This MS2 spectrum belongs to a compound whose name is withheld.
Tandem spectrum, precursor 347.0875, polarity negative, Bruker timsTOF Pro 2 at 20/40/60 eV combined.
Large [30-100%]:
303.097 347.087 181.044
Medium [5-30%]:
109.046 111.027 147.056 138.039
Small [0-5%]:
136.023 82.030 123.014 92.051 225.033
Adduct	[M-H]-
Formula	C17H17FN2O3S
Smiles	O=C(O)C1CCC(=O)N(CCc2cccc(F)c2)C1c1cscn1
